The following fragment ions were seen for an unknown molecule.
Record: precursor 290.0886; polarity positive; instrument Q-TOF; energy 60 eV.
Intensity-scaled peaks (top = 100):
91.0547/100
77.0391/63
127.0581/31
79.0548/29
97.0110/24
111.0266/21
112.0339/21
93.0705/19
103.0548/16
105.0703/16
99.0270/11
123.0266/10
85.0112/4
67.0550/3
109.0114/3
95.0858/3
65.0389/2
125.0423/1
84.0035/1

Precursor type [M+H]+; M(neutral) = 290.0886 - 1.0073 = 289.0813 Da.
Of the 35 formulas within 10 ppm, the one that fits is C12H19NO3S2 (+2.4 ppm, RDBE 4).
The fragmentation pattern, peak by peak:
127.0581 C7H11S+, loss of C5H9NO3S
123.0266 C7H7S+, loss of C5H13NO3S
85.0112 C4H5S+, loss of C8H15NO3S
Fragment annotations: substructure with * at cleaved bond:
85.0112 *c1ccc(*)s1
The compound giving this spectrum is 1-[(5-tert-butylthiophen-2-yl)sulfonyl]-3-methylazetidin-3-ol, C12H19NO3S2, SMILES CC(C)(C)c1ccc(S(=O)(=O)N2CC(C)(O)C2)s1.
